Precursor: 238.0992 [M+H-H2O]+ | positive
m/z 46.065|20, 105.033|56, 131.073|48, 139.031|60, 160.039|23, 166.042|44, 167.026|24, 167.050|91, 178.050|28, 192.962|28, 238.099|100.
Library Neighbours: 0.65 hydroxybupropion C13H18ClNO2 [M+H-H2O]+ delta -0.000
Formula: C13H18ClNO2
Fragments: 139.031 C8H8Cl+, 131.073 C9H9N+, 105.033 C7H5O+
Class: Oxazinanes
Groups: alcohol, secondary amine, benzene ring, morpholine, aryl chloride
Name: Radafaxine
Smiles: CC1NC(C)(C)COC1(O)c1cccc(Cl)c1
Instrument: Orbitrap ID-X
Collision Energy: NCE 30%
